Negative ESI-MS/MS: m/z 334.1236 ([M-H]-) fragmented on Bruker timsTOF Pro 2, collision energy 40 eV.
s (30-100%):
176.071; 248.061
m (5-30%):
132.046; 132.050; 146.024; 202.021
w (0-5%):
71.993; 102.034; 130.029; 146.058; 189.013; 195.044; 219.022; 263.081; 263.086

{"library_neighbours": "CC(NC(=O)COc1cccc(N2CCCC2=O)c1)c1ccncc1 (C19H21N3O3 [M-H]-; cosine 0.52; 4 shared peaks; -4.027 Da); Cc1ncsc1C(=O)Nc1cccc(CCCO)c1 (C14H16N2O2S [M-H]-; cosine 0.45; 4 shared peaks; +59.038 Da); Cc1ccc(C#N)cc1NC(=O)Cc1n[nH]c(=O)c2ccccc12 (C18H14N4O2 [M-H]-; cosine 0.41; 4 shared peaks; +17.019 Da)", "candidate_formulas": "C16H21N3O3S (+1.5 ppm), C12H20F2N5O2P (-4.2 ppm), C16H24ClF2NS (+6.8 ppm); 58 CHNOPSFCl formulas within 10 ppm", "formula": "C16H21N3O3S", "fragments": "248.061 C12H12N2O2S-, 202.021 C10H6N2OS-", "rdbe": "8", "smiles": "CCNC(=O)Nc1nc(-c2ccc(OC)c(COCC)c2)cs1"}
